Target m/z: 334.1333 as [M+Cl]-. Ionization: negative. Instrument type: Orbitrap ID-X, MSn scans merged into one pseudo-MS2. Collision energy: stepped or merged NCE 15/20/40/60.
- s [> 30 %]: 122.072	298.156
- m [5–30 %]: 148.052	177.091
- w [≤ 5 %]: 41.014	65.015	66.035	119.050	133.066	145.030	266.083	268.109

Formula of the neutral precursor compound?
C17H21N3O2
What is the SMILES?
COc1ccc(CC(C)C(=O)Nc2cc(C3CC3)[nH]n2)cc1
